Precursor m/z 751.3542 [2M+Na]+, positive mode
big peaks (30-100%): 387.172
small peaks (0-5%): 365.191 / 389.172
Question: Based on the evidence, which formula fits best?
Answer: C19H28N2O3S
Question: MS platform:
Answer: Bruker timsTOF Pro 2
Question: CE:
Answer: 40 eV
Question: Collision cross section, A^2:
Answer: 273.0
